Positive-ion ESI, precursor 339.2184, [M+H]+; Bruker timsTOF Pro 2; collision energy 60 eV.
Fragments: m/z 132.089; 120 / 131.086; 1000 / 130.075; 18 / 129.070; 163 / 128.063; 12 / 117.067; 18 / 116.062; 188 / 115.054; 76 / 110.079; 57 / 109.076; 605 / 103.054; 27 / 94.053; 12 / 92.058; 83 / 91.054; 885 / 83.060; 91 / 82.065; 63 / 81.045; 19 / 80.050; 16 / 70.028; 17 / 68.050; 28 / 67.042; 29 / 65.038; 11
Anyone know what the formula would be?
C20H26N4O
Major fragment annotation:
131.086 C10H11+; 129.070 C10H9+; 116.062 C9H8+; 109.076 C6H9N2+; 91.054 C7H7+
Can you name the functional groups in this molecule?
urea; benzene ring; pyrazole
Structure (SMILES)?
CC(NC(=O)N(C1CC1)C1CCCc2ccccc21)c1cnn(C)c1
What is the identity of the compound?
1-cyclopropyl-3-[1-(1-methyl-1H-pyrazol-4-yl)ethyl]-1-(1,2,3,4-tetrahydronaphthalen-1-yl)urea
